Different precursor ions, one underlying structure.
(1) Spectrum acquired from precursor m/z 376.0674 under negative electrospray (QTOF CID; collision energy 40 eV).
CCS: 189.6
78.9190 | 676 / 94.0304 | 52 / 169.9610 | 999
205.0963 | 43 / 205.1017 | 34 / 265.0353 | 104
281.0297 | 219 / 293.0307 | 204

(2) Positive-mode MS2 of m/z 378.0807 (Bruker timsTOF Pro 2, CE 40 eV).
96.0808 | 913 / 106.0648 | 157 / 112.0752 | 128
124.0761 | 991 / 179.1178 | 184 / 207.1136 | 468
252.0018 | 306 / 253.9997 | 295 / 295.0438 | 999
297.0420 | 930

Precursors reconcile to 377.0747 from 376.0674 as [M-H]-, 377.0734 from 378.0807 as [M+H]+.
Composition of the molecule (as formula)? C17H20BrN3O2
Key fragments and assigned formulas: from the [M+H]+ precursor, 295.0438 C13H16BrN2O+, 252.0018 C11H11BrNO+, 207.1136 C11H15N2O2+, 124.0761 C7H10NO+, 96.0808 C6H10N+
Structure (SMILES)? C#CCNC(=O)CN1CCC(C(=O)Nc2ccc(Br)cc2)CC1
Identify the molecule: N-(4-bromophenyl)-1-{[(prop-2-yn-1-yl)carbamoyl]methyl}piperidine-4-carboxamide
